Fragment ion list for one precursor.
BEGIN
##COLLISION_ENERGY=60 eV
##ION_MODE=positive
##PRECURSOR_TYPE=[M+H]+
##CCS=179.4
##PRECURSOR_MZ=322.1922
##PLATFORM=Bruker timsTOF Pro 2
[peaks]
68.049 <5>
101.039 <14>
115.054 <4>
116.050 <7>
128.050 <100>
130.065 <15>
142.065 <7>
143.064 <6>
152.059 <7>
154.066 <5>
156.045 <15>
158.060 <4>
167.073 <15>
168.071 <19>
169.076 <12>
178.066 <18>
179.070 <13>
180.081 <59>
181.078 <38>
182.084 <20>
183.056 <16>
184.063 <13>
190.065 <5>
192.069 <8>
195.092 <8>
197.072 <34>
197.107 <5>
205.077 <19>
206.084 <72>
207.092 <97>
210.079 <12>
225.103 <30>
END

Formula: C20H23N3O
Name: 3-{2-azabicyclo[2.2.1]heptane-2-carbonyl}-2-(pyrrolidin-1-yl)quinoline
Smiles: O=C(c1cc2ccccc2nc1N1CCCC1)N1CC2CCC1C2
